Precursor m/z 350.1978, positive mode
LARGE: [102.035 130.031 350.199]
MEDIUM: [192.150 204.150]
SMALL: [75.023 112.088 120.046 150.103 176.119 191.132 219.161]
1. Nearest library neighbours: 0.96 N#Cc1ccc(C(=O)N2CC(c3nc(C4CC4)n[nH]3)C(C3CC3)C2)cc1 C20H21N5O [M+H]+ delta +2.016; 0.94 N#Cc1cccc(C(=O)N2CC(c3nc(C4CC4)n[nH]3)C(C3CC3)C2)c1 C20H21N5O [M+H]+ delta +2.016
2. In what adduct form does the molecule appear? [M+H]+
3. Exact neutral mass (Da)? 349.1903
4. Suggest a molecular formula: C20H23N5O
5. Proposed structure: CC(C)c1n[nH]c(C2CN(C(=O)c3ccc(C#N)cc3)CC2C2CC2)n1
6. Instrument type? Bruker timsTOF Pro 2
7. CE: stepped 20/40/60 eV
8. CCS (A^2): 191.2
